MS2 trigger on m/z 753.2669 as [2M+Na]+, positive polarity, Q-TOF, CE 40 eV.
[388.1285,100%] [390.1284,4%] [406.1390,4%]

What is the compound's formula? C15H22F3N3O2S. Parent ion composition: C30H44F6N6NaO4S2+.
